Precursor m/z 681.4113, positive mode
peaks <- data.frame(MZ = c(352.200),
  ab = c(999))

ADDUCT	[2M+Na]+
NEUTRAL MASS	329.2103
FORMULA	C19H27N3O2
RDBE	8
INSTRUMENT	Bruker timsTOF Pro 2
COLLISION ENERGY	40 eV
CCS	271.9
